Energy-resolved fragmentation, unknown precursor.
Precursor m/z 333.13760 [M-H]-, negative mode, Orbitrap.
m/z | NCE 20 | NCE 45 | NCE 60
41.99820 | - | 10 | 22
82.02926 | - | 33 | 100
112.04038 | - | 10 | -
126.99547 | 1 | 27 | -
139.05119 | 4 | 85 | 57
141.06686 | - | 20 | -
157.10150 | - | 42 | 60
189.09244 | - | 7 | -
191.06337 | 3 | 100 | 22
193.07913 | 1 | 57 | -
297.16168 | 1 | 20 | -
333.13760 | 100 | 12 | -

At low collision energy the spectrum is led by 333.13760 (C18H22ClN2O2-); at high energy, 82.02926 (C4H4NO-) takes over.
formula: C18H23ClN2O2
smiles: O=C1CCC(C(=O)NCC2(c3ccc(Cl)cc3)CCCCC2)N1
